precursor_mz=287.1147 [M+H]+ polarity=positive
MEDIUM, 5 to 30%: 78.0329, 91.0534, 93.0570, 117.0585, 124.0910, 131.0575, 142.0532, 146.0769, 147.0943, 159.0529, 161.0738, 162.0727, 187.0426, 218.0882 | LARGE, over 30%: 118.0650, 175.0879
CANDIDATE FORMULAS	C14H14N4O3 (+2.9 ppm), C9H20FN2O5P (-6.9 ppm), C11H20F2O4S (+8.3 ppm); 34 CHNOPSFCl formulas within 10 ppm
FORMULA	C14H14N4O3
FRAGMENTS	175.0879 C10H11N2O+, 118.0650 C8H8N+, 117.0585 C8H7N+, 93.0570 C6H7N+, 78.0329 C5H4N+
SMILES	c1ccc(C2C(NC(=O)c3ccon3)CC(=O)N2C)cn1
INSTRUMENT	Bruker timsTOF Pro 2
COLLISION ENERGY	40 eV
CCS	193.6
